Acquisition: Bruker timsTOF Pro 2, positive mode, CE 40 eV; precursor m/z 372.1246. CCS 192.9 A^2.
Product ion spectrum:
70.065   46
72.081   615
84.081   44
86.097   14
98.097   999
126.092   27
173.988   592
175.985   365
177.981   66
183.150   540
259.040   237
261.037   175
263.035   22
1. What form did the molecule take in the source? [M+H]+
2. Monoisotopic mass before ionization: 371.1167
3. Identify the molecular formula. C17H23Cl2N3O2
4. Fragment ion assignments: 259.040 C11H13Cl2N2O+; 183.150 C10H19N2O+; 173.988 C7H6Cl2N+; 98.097 C6H12N+; 72.081 C4H10N+
5. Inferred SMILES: N(C(=O)CN(CC)CC(=O)N1CCCCC1)c1cc(Cl)ccc1Cl
6. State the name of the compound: N-(2,5-dichlorophenyl)-2-{ethyl[2-oxo-2-(piperidin-1-yl)ethyl]amino}acetamide
